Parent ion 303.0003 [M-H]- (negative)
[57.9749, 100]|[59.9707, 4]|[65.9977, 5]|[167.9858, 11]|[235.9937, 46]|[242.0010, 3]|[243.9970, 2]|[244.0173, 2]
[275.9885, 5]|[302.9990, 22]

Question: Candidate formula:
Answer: C12H8N4O2S2
Question: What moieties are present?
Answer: lactam, nitrile, thiophene, pyrimidine
Question: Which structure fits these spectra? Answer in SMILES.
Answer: N#CC1C(=O)Nc2[nH]c(=S)[nH]c(=O)c2C1c1cccs1
Question: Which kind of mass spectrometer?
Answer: Orbitrap ID-X
Question: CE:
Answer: NCE 30%
